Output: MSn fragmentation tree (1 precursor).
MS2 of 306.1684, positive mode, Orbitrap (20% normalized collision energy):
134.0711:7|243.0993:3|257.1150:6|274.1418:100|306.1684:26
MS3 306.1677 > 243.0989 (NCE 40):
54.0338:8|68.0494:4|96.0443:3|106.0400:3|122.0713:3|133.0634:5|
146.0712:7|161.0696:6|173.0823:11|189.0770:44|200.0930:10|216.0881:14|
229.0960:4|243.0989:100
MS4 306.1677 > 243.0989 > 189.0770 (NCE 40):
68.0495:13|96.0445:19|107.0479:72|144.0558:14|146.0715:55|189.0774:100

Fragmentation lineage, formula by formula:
C13H20N7O2+ -(C2H9NO)-> C11H11N6O+ -(C2H2N2)-> C9H9N4O+
Adduct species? [M+H]+. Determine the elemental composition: C13H19N7O2. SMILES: COCc1nc2n(n1)CC(NC(=O)Nc1cnn(C)c1)CC2.
